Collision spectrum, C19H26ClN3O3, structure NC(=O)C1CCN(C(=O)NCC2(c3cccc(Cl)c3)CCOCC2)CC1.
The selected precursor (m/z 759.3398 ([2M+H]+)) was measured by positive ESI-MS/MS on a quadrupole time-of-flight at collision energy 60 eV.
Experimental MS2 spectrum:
84.0821 / 6 = C5H10N+
110.0584 / 8 = C6H8NO+
112.0764 / 100 = C6H10NO+
125.0154 / 4 = C7H6Cl+
127.0877 / 5 = C6H11N2O+
129.1023 / 30 = C6H13N2O+
155.0821 / 38 = C7H11N2O2+
155.0863 / 7 = C12H11+
156.0788 / 12
163.0305 / 5 = C10H8Cl+
191.0594 / 5
191.0635 / 3 = C12H12Cl+
292.1804 / 7
